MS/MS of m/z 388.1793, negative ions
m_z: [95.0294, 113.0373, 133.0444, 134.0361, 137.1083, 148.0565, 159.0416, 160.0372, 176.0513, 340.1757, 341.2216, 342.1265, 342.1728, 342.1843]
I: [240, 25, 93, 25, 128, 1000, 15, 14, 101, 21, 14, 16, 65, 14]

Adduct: [M+HCOO]-
Candidate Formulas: C18H22FN5O (+0.8 ppm), C15H28F3NO2S (+5.3 ppm), C13H29NO9 (-9.1 ppm), C10H23F2N7O4 (+9.1 ppm); 37 CHNOPSFCl formulas within 10 ppm
Formula: C18H22FN5O
Smiles: O=C(NC1CCc2c(F)cccc21)N1CCC(Cn2ccnn2)CC1
Instrument: Bruker timsTOF Pro 2
Collision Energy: 40 eV
Ccs: 191.4
